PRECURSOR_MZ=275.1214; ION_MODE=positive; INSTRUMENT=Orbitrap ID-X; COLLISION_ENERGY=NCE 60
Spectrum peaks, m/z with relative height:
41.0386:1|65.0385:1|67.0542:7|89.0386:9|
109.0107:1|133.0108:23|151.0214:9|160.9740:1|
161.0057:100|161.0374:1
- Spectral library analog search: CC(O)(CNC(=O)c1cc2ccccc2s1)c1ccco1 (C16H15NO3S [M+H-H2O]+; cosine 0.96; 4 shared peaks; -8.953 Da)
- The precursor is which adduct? [M+H]+
- Possible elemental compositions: C9H17F3N2O4 (+0.3 ppm), C15H18N2OS (+0.5 ppm), C12H19FN2O2S (-3.7 ppm); 10 CHNOPSFCl formulas within 5 ppm
- Give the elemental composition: C15H18N2OS
- Identify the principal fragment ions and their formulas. 161.0057 C9H5OS+, 133.0108 C8H5S+, 67.0542 C5H7+
- Proposed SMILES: CN(C(=O)c1cc2ccccc2s1)C(CN)C1CC1
